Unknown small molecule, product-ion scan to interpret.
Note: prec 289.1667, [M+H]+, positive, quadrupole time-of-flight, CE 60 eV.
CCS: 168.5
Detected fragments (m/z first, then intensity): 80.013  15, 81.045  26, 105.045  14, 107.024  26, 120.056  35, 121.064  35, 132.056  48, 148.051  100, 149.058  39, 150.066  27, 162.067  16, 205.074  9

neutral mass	288.1586
precursor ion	C15H21N4O2+
fragments	148.051 C7H6N3O+, 132.056 C7H6N3+, 120.056 C6H6N3+
formula	C15H20N4O2
rdbe	8
groups	amide, pyridine, imidazole, long alkyl chain
smiles	c12ncn(C)c1c(C(=O)N1CCCCCCC1)cc(=O)[nH]2
